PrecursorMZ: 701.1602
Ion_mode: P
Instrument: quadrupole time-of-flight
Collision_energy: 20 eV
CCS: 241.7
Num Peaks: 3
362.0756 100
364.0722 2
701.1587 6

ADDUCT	[2M+Na]+
FORMULA	C15H15F2N3O2S
RDBE	9
